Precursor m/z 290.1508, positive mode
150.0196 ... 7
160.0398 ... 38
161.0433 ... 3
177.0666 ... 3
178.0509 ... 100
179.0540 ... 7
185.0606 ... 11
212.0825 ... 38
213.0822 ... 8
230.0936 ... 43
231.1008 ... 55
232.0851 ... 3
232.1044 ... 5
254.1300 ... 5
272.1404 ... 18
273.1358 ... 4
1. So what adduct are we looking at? [M+H]+
2. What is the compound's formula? C15H19N3O3
3. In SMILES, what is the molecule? NC12CCC1CN(C(=O)c1coc3c1C(=O)NCCC3)C2
4. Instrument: Bruker timsTOF Pro 2
5. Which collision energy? 40 eV
